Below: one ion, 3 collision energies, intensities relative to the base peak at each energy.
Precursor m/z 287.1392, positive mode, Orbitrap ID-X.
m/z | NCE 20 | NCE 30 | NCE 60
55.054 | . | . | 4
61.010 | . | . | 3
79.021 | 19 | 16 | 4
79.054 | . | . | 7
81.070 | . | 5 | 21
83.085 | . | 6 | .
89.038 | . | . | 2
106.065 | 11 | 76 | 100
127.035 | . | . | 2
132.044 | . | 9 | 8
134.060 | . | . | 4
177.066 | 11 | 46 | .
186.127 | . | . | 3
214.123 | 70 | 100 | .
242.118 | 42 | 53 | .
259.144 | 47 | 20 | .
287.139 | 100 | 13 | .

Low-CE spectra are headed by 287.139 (C16H19N2O3+); high-CE spectra are headed by 106.065 (C7H8N+).
ADDUCT: [M+H-H2O]+
FRAGMENTS: 259.144 C15H19N2O2+, 242.118 C15H16NO2+, 214.123 C14H16NO+, 177.066 C9H9N2O2+, 106.065 C7H8N+, 81.070 C6H9+
FORMULA: C16H20N2O4
SMILES: NC(=O)Cc1ccc(NC(=O)C2CCCC(C(=O)O)C2)cc1
